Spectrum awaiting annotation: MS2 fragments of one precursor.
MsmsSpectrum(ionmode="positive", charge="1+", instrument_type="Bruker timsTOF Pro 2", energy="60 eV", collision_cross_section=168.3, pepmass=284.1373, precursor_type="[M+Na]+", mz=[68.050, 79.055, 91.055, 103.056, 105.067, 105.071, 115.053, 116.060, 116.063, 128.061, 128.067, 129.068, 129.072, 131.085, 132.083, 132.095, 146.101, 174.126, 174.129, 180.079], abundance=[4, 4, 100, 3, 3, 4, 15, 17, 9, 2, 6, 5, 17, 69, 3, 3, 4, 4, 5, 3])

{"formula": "C14H19N3O2", "smiles": "CC(C(=O)NC(N)=O)N1CCC(c2ccccc2)C1"}
